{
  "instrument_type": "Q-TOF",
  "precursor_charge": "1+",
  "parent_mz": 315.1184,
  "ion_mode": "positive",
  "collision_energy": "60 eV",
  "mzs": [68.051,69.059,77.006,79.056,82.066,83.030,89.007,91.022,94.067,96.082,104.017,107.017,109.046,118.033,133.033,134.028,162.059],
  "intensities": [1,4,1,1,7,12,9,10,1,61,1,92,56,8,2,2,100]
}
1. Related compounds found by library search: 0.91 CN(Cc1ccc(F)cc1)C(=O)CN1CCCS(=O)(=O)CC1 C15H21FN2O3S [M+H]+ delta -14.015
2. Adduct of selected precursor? [M+H]+
3. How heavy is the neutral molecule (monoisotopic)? 314.1100
4. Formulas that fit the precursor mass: C11H20F2N2O4S (-0.2 ppm), C14H16F6O (+1.9 ppm), C14H19FN2O3S (+3.4 ppm), C10H19FN2O8 (-4.5 ppm), C13H27ClO2S2 (-9.5 ppm); 53 CHNOPSFCl formulas within 10 ppm
5. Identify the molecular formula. C14H19FN2O3S
6. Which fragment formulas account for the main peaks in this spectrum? 162.059 C6H12NO2S+, 107.017 C3H7O2S+, 96.082 C6H10N+
7. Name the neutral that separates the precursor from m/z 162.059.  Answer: C8H8FNO
8. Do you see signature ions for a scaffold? 109.046 = fluorobenzyl
9. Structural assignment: O=C(CN1CCCS(=O)(=O)CC1)NCc1ccccc1F
